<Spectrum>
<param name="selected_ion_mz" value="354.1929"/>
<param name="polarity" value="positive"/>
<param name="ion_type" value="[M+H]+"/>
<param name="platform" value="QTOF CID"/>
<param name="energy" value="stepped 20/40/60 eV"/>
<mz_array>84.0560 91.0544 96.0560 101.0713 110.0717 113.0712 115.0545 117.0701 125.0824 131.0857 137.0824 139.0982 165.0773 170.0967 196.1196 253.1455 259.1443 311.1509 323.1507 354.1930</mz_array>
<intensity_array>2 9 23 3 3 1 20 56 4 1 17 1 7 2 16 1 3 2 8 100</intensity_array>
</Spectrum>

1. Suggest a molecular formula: C19H23N5O2
2. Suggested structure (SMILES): n1nc(C)n2c1CN(C(=O)CCC=Cc1ccccc1)C(C(=O)NC)C2
